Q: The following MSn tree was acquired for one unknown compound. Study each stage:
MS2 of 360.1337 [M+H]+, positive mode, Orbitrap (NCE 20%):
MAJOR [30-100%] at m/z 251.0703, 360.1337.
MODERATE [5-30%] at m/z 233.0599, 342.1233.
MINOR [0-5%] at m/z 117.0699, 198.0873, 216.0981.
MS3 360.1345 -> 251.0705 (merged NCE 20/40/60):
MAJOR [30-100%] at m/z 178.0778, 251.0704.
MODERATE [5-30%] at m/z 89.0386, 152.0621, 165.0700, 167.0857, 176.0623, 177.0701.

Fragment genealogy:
C21H18N3O3+ -(C5H7N3)-> C16H11O3+
- Molecular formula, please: C21H17N3O3
- Identity: 1-oxo-3-phenyl-N-[(pyrimidin-2-yl)methyl]-3,4-dihydro-1H-2-benzopyran-6-carboxamide
- Enter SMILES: O=C(NCc1ncccn1)c1ccc2c(c1)CC(c1ccccc1)OC2=O
